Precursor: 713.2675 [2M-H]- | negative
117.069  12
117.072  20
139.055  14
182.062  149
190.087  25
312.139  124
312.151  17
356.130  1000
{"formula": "C20H20FNO4", "fragments": "356.130 C20H19FNO4-, 182.062 C9H9FNO2-", "groups": "carboxylic acid, amide, methoxy, benzene ring, pyrrolidine, aryl fluoride", "smiles": "C(OC)(C(=O)N1CC(C(=O)O)C(c2ccccc2)C1)c1ccc(F)cc1", "instrument": "Bruker timsTOF Pro 2", "collision_energy": "40 eV", "ccs": "262.4"}
